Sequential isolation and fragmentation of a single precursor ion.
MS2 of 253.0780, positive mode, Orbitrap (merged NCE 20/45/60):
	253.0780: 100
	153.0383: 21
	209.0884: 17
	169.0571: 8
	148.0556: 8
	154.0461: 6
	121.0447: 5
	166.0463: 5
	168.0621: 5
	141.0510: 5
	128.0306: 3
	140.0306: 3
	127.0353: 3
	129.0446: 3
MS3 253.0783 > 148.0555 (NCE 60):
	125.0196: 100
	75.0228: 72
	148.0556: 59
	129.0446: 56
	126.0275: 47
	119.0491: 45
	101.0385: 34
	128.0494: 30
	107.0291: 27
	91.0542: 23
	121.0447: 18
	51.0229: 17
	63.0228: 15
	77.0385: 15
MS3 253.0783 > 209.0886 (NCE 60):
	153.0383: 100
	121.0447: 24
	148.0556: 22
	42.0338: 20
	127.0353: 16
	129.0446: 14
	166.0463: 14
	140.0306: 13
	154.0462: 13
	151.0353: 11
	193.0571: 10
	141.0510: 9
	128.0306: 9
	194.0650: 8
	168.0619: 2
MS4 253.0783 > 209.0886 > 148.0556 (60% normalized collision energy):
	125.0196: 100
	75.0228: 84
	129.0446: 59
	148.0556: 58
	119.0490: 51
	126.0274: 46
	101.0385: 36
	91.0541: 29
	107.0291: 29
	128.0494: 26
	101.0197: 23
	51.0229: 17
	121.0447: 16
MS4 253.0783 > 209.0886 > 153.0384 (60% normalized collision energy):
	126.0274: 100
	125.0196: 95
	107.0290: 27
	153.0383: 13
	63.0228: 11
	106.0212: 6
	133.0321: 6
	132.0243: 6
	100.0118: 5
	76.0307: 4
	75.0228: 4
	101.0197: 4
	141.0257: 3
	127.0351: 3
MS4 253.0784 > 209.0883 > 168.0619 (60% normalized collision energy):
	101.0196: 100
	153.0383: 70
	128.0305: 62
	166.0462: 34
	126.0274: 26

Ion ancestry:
C12H11F2N2O2+ -(CO2)-> C11H11F2N2+ -(C2H4FN)-> C9H7FN+
C12H11F2N2O2+ -(CO2)-> C11H11F2N2+ -(C2H3N)-> C9H8F2N+
ADDUCT: [M+H]+
FORMULA: C12H10F2N2O2
SMILES: Cc1nn(-c2ccc(F)cc2F)c(C)c1C(=O)O
